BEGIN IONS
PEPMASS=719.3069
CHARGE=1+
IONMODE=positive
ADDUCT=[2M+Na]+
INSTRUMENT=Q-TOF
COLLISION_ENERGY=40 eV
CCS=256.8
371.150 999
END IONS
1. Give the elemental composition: C20H20N4O2
2. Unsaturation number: 13
